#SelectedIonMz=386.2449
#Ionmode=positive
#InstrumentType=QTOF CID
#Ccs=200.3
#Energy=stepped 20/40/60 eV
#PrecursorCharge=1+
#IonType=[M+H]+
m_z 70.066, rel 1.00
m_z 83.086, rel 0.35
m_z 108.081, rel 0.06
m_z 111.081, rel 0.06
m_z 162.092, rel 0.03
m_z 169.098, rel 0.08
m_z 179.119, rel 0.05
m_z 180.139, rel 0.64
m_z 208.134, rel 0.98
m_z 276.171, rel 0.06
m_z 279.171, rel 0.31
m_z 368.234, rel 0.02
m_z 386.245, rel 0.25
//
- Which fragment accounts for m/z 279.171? C15H23N2O3+
- What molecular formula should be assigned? C22H31N3O3
- Functional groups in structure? amide; benzene ring; pyrrolidine
- SMILES: CN(C(=O)CCNC(=O)C1CCCN1C(=O)C1CCCCC1)c1ccccc1
- Compound: 3-[(1-cyclohexanecarbonylpyrrolidin-2-yl)formamido]-N-methyl-N-phenylpropanamide
